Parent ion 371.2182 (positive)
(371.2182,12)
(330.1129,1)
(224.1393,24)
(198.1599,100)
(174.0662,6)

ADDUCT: [M+H]+
FORMULA: C19H26N6O2
SMILES: CCN1CCN(C2CCN(C(=O)Nc3ccc(C)c4cn[nH]c34)CC2)C1=O
INSTRUMENT: Orbitrap ID-X
COLLISION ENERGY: NCE 15%
